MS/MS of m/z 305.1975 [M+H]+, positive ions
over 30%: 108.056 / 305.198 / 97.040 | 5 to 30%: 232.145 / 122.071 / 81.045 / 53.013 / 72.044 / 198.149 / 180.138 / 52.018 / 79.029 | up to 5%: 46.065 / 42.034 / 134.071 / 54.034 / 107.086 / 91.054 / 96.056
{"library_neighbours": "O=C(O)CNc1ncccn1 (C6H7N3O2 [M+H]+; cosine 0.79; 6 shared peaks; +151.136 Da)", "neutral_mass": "304.1899", "candidate_formulas": "C16H24N4O2 (+1.0 ppm), C9H24N10S (-1.3 ppm), C16H32OS2 (+2.5 ppm), C13H25FN4O3 (-2.8 ppm), C11H25ClN8 (+3.8 ppm); 6 CHNOPSFCl formulas within 5 ppm", "formula": "C16H24N4O2", "fragments": "232.145 C13H18N3O+; 122.071 C6H8N3+; 108.056 C5H6N3+; 81.045 C4H5N2+; 72.044 C3H6NO+", "rdbe": "7", "smiles": "CN(C)C(=O)C1CCC(C2CCN(c3ncccn3)CC2)O1", "instrument": "Orbitrap ID-X, MSn scans merged into one pseudo-MS2", "collision_energy": "stepped or merged NCE 20/40/45/60"}
